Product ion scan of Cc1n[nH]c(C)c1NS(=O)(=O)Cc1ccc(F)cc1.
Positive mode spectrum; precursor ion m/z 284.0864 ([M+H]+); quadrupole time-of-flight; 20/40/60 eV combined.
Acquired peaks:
m/z = 284.0870,220.1252,203.0982,200.1191,158.0390,111.0794,110.0711,109.0450,83.0289,70.0526
rel. int. = 88,11,3,4,30,100,7,54,7,48
annotation = C12H15FN3O2S+,-,-,-,-,-,C5H8N3+,C7H6F+,-,-
